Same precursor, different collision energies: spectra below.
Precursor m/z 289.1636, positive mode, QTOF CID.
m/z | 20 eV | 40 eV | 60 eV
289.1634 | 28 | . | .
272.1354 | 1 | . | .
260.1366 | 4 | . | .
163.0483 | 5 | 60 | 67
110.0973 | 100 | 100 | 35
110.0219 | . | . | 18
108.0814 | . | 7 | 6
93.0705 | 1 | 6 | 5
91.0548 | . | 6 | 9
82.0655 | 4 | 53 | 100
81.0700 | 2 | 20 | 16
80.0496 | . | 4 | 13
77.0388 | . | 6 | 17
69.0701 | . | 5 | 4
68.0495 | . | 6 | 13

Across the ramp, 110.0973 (C7H12N+) is the base peak at the low end and 82.0655 (C5H8N+) at the high end.
- Anyone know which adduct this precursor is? [M+H]+
- Main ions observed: 163.0483 C6H6F3N2+; 110.0973 C7H12N+; 82.0655 C5H8N+; 81.0700 C6H9+; 80.0496 C5H6N+; 77.0388 C6H5+; 68.0495 C4H6N+
- Proposed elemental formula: C13H19F3N4
- Structure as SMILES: Cn1nc(C(F)(F)F)cc1CNC1CCNC12CCC2
